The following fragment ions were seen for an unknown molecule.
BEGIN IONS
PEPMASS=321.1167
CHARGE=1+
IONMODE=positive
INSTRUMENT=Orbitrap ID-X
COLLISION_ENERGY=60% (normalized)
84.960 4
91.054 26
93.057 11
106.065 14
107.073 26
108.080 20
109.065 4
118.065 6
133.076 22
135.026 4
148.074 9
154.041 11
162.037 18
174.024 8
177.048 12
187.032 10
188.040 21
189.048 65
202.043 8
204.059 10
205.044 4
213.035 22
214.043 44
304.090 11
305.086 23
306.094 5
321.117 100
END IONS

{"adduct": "[M+H]+", "formula": "C18H16N4S", "smiles": "Cc1cccc(Nc2ncnc3c2sc2c(C)cc(C)nc23)c1"}
